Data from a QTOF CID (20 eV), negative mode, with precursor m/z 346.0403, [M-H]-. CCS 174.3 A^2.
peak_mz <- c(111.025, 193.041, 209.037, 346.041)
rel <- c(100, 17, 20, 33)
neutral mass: 347.0473
formula: C16H11ClFN3O3
precursor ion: C16H10ClFN3O3-
fragments: 111.025 C6H4FO-
rdbe: 12
groups: amide; benzene ring; aryl fluoride; aryl chloride
name: N-[4-(4-chlorophenyl)-1,2,5-oxadiazol-3-yl]-2-(4-fluorophenoxy)acetamide
smiles: O=C(COc1ccc(F)cc1)Nc1nonc1-c1ccc(Cl)cc1
